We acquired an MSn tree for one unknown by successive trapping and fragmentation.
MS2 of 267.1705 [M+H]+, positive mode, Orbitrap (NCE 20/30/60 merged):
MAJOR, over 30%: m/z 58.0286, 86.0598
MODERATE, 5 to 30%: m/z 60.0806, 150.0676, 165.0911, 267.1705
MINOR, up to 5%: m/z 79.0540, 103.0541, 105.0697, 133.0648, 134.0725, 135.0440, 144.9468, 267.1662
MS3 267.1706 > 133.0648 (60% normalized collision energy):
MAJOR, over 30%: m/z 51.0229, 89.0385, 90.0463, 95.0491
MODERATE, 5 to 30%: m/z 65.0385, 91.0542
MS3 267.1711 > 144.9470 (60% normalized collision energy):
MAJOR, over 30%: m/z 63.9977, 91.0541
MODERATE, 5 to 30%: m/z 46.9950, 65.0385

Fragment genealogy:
C14H23N2O3+ -(C5H14N2O2)-> C9H9O+
1. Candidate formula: C14H22N2O3
2. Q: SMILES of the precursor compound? CCN(C)C(=O)NCCc1ccc(OC)c(OC)c1
